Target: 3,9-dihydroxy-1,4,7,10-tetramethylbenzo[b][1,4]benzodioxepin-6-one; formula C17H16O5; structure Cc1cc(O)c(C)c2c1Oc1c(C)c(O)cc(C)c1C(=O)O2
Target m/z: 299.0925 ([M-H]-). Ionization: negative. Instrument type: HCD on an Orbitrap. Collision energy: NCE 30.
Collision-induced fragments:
peakList = {137.0609: 2, 163.0401: 3, 211.1124: 15, 227.1072: 8, 237.0914: 13, 239.0707: 4, 240.0785: 46, 243.0655: 15, 255.1017: 100, 271.0966: 3, 299.0909: 36}
